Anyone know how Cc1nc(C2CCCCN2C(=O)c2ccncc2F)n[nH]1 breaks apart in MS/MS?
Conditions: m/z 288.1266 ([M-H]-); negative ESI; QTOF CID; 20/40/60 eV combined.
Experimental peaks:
96.026 = 2% (C5H3FN-)
117.044 = 2% (C7H5N2-)
118.040 = 3% (C6H4N3-)
121.065 = 2%
170.036 = 3%
191.093 = 12% (C9H11N4O-)
191.097 = 3%
199.062 = 4% (C10H7N4O-)
212.071 = 8% (C11H8N4O-)
212.075 = 5%
213.079 = 3% (C11H9N4O-)
214.076 = 2%
240.125 = 24% (C13H14N5-)
266.103 = 3%
268.120 = 100% (C14H14N5O-)
269.129 = 3% (C14H15N5O-)
